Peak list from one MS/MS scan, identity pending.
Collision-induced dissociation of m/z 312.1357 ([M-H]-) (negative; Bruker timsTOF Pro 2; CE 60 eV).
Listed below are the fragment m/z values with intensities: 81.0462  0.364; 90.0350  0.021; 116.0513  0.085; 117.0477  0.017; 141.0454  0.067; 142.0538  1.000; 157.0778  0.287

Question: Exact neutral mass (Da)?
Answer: 313.1426
Question: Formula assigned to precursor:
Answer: C17H18N3O3-
Question: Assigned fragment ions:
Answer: 157.0778 C10H9N2-, 142.0538 C9H6N2-, 141.0454 C9H5N2-, 116.0513 C8H6N-, 81.0462 C4H5N2-
Question: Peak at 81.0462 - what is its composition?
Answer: C4H5N2-
Question: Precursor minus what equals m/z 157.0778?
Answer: C7H9NO3
Question: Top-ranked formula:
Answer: C17H19N3O3
Question: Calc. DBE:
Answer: 10
Question: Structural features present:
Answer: carboxylic acid; amide; benzene ring; pyrrolidine; pyrazole
Question: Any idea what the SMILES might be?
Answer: c1(C(=O)N2CCCC2CC(=O)O)ccc(-n2ccc(C)n2)cc1
